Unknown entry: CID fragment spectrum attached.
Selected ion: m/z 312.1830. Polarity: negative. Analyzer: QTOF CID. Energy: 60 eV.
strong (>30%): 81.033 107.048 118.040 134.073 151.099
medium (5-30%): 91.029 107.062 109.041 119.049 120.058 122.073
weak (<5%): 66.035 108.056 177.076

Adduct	[M-H]-
Formula	C17H23N5O
Groups	amide, piperidine
Smiles	O=C(c1cccn1C1CCCC1)N1CCCCC1c1nc[nH]n1
Name	1-(1-cyclopentyl-1H-pyrrole-2-carbonyl)-2-(1H-1,2,4-triazol-3-yl)piperidine
